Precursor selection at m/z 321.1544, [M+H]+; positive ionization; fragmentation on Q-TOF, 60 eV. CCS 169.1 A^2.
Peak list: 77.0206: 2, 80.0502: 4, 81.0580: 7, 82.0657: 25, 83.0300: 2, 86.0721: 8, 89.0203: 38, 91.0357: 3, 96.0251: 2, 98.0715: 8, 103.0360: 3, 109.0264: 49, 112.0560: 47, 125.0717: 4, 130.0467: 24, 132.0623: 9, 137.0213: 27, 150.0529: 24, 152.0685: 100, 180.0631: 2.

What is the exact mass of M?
320.1460
Deduce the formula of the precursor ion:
C13H20F3N4O2+
Main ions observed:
152.0685 C6H9F3N+, 112.0560 C6H7FN+, 109.0264 C4H4F3+
Assign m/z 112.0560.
C6H7FN+
Formula:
C13H19F3N4O2
How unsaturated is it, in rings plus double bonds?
5
Key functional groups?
amide; tertiary amine; pyrrolidine; trifluoromethyl
Top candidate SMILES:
CCc1nc(CCNC(=O)C2CN(C)CC2C(F)(F)F)no1
